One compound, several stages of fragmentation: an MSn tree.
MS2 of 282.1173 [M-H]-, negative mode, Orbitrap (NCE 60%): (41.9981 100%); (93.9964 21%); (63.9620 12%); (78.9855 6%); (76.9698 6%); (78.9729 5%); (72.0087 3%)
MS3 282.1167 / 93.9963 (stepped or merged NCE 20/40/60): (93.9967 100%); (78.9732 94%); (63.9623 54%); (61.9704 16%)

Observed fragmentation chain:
C14H20NO3S-, minus C13H16O gives CH4NO2S-
- Composition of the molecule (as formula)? C14H21NO3S
- Name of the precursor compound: reparixin
- Elucidated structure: CC(C)Cc1ccc(C(C)C(=O)NS(C)(=O)=O)cc1
